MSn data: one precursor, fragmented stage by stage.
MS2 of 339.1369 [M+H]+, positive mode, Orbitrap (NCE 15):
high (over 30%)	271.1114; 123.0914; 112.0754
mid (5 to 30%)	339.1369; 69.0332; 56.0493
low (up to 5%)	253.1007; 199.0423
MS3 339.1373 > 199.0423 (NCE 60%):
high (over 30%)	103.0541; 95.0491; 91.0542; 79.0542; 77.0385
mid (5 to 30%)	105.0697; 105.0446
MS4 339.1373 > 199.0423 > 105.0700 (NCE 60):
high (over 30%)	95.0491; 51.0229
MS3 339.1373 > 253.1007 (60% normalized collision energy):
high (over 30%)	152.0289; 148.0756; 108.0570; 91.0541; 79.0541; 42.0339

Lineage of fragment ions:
C16H23N2O4S+ -(C7H12N2O)-> C9H11O3S+ -(CH2O3S)-> C8H9+
C16H23N2O4S+ -(C4H6O2)-> C12H17N2O2S+
{"formula": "C16H22N2O4S", "smiles": "COc1c(C)cc(S(=O)(=O)N2CCN(C(=O)C3CC3)C2)cc1C"}
